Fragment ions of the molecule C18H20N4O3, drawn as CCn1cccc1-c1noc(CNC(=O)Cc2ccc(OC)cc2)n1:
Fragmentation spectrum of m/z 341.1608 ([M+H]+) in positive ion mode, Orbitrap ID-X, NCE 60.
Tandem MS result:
80.0491 8 C5H6N+
95.0727 16 C6H9N+
118.0649 13 C8H8N+
121.0647 100 C8H9O+
123.0916 7
136.0869 33 C7H10N3+
150.0913 29 C9H12NO+
